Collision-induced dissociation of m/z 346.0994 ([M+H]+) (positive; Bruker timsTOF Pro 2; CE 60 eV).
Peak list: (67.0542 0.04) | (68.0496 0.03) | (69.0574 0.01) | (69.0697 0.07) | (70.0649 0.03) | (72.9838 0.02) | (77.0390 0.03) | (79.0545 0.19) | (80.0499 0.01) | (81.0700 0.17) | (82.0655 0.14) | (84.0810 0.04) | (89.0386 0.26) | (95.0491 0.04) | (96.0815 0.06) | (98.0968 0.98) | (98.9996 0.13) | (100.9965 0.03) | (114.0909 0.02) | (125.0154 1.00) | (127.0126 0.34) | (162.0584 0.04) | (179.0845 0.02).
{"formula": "C14H20ClN3O3S", "diagnostic_ions": "125.0154 = chlorobenzyl, 84.0810 = tetrahydropyridinium (piperidine type)", "groups": "sulfonamide, urea, benzene ring, piperidine, aryl chloride", "smiles": "NS(=O)(=O)CC1CCN(C(=O)NCc2cccc(Cl)c2)CC1"}
